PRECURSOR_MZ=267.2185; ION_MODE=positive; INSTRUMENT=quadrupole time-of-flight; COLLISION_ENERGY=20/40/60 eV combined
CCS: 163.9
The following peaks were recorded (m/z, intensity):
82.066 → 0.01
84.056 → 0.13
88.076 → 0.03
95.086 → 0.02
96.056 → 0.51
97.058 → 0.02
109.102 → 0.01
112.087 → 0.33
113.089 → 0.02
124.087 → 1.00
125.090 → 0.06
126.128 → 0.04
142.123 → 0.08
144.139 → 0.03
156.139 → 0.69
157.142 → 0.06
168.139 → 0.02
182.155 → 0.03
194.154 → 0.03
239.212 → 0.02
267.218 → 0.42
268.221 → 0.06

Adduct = [M+H]+
Neutral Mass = 266.2107
Fragments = 156.139 C9H18NO+; 144.139 C8H18NO+; 142.123 C8H16NO+; 126.128 C8H16N+; 124.087 C6H10N3+; 112.087 C5H10N3+; 96.056 C4H6N3+; 84.056 C3H6N3+
Formula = C14H26N4O
Smiles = CCn1nnc(C)c1CN1CC(C)(C)CCC1CO
